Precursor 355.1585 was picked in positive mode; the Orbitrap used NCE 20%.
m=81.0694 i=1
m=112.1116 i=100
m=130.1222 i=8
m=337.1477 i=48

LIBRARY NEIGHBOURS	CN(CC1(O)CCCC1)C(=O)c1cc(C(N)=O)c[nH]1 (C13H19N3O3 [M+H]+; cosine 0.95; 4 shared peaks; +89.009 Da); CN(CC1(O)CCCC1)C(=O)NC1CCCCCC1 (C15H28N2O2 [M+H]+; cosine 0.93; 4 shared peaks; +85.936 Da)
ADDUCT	[M+H]+
FORMULA	C18H24ClFN2O2
SMILES	CN(CC1(O)CCCC1)C(=O)NC1CC(c2ccc(F)c(Cl)c2)C1
